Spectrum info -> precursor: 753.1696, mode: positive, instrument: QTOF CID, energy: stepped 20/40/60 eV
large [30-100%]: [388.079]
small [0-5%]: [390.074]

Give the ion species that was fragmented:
[2M+Na]+
Formula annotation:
C18H17F2NO3S
RDBE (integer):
10
